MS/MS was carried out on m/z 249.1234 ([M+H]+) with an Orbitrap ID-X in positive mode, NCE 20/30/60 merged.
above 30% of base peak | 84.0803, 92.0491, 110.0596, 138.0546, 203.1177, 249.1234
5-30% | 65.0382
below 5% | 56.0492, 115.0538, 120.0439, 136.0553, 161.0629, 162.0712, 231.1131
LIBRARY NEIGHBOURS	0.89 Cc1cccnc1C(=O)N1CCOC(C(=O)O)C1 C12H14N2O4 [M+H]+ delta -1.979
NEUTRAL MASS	248.1161
FORMULA	C13H16N2O3
FRAGMENTS	203.1177 C12H15N2O+; 110.0596 C6H8NO+; 92.0491 C6H6N+
SMILES	Cc1cccc(C(=O)N2CCCCC2C(=O)O)n1
